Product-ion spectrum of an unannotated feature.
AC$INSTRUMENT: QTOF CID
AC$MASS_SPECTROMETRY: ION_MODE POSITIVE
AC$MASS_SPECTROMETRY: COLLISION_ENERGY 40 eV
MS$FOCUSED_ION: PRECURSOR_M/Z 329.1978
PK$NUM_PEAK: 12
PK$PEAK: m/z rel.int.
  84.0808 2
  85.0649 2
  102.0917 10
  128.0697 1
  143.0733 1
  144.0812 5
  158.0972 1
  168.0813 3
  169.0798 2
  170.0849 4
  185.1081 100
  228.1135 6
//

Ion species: [M+H]+
Formula: C18H24N4O2
2D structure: Cc1cc(C)n(-c2ccccc2CNC(=O)N2CCCC2CO)n1
Name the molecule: (2S)-N-{[2-(3,5-dimethyl-1H-pyrazol-1-yl)phenyl]methyl}-2-(hydroxymethyl)pyrrolidine-1-carboxamide
